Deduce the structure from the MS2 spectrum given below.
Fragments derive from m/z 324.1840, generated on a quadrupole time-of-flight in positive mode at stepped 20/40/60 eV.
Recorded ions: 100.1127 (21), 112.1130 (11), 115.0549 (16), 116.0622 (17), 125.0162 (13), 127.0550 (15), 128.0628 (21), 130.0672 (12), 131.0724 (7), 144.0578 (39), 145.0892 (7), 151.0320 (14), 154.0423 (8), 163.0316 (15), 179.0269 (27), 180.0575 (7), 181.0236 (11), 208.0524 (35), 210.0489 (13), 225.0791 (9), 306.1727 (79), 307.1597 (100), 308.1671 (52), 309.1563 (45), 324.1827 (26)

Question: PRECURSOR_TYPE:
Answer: [M+H]+
Question: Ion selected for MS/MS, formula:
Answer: C17H27ClN3O+
Question: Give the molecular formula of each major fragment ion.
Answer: 307.1597 C17H24ClN2O+, 306.1727 C17H25ClN3+, 208.0524 C11H11ClNO+, 179.0269 C10H8ClO+, 128.0628 C10H8+, 116.0622 C9H8+, 115.0549 C9H7+, 100.1127 C6H14N+
Question: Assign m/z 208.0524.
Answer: C11H11ClNO+
Question: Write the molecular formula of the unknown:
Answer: C17H26ClN3O
Question: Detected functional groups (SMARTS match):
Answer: amide; primary amine; secondary amine; benzene ring; pyrrolidine; aryl chloride
Question: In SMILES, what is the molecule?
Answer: CCC(N)(CC)CNC(=O)C1CNCC1c1ccc(Cl)cc1
Question: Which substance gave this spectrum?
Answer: (3S,4R)-N-(2-amino-2-ethylbutyl)-4-(4-chlorophenyl)pyrrolidine-3-carboxamide
